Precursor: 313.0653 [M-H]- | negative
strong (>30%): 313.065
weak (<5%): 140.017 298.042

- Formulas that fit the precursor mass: C16H14N2O3S (+0.2 ppm), C14H16FO5P (+2.0 ppm), C12H17ClF2O5 (-2.2 ppm), C19H10F4 (+2.3 ppm), C9H20ClN4O2PS (-2.3 ppm); 34 CHNOPSFCl formulas within 5 ppm
- MolecularFormula: C16H14N2O3S
- Structure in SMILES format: COc1ccc2oc(-c3csc(NC(=O)C4CC4)n3)cc2c1
- Instrument: Orbitrap ID-X
- Collision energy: 20% (normalized)
